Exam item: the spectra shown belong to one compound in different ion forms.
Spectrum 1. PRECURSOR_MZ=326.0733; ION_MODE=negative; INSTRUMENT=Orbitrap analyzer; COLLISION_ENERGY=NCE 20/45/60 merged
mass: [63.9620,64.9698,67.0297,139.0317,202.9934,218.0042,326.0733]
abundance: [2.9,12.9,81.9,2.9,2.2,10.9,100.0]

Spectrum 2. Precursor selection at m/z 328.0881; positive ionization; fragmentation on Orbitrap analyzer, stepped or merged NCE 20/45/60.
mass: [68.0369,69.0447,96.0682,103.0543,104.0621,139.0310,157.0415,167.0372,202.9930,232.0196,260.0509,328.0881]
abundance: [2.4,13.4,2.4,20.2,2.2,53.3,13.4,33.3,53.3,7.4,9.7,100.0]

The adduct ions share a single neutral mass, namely 327.0806 from 326.0733 as [M-H]-; 327.0808 from 328.0881 as [M+H]+.
formula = C14H18ClN3O2S
fragments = from the [M-H]- precursor, 218.0042 C8H9ClNO2S-; 67.0297 C3H3N2-; 64.9698 HO2S-
smiles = Cc1cc(S(=O)(=O)NCCCn2ccnc2)c(C)cc1Cl
